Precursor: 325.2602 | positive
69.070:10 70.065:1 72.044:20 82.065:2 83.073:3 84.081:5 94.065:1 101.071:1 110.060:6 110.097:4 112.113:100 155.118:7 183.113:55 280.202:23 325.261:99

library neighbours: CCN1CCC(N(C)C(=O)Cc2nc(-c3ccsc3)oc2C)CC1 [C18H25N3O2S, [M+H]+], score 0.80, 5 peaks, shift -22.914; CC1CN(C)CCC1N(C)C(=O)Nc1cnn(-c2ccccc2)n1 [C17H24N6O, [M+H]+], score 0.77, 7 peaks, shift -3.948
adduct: [M+H]+
candidate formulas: C17H32N4O2 (+1.2 ppm), C12H33ClN8 (+3.9 ppm), C13H28N10 (+9.5 ppm); 8 CHNOPSFCl formulas within 10 ppm
formula: C17H32N4O2
precursor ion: C17H33N4O2+
diagnostic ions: 84.081 = tetrahydropyridinium (piperidine type)
groups: amide; tertiary amine; urea; piperidine
smiles: CC1CN(C)CCC1N(C)C(=O)C1CCCN(C(=O)N(C)C)C1
instrument: Bruker timsTOF Pro 2
collision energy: 20/40/60 eV combined
ccs: 175.6
